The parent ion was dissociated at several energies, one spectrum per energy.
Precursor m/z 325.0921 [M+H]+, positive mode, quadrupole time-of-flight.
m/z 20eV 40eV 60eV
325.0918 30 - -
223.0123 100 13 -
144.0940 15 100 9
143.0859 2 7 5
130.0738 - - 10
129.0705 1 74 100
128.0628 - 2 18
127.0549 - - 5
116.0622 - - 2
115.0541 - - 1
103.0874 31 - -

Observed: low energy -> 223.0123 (C11H12Br+) base peak; high energy -> 129.0705 (C10H9+) base peak.
{"fragments": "223.0123 C11H12Br+, 144.0940 C11H12+, 129.0705 C10H9+, 128.0628 C10H8+, 103.0874 C4H11N2O+", "formula": "C15H21BrN2O", "smiles": "c1(Br)ccc2c(c1)CCCCC2NC(=O)CN(C)C"}
